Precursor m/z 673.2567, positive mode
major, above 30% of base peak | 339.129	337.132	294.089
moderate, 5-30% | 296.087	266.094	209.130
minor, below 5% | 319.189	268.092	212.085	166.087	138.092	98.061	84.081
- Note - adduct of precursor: [2M+H]+
- Monoisotopic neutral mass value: 336.1241
- Which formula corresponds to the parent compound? C17H21ClN2O3
- Any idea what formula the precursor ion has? C34H43Cl2N4O6+
- Diagnostic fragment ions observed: 84.081 = tetrahydropyridinium (piperidine type)
- functional_groups: amide, lactam, benzene ring, piperidine, aryl chloride
- Connectivity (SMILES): CN1CC(C(=O)N2CCC(Oc3ccccc3Cl)CC2)CC1=O
- Give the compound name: 4-[4-(2-chlorophenoxy)piperidine-1-carbonyl]-1-methylpyrrolidin-2-one
- Which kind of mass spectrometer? Bruker timsTOF Pro 2
- CE: 20/40/60 eV combined
- CCS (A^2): 252.2
